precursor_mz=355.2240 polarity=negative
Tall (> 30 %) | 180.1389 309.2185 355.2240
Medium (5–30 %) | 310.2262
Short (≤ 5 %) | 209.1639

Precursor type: [M+HCOO]-
Best-fit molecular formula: C17H30N2O3
Fragmentation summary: 310.2262 C17H30N2O3-, 309.2185 C17H29N2O3-, 209.1639 C12H21N2O-, 180.1389 C11H18NO-
Best-matching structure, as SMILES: O=C(NC1CCCCC1)C1CCCN(CC2(CO)COC2)C1
Which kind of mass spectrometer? Bruker timsTOF Pro 2
Which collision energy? 20/40/60 eV combined
Collision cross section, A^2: 189.6
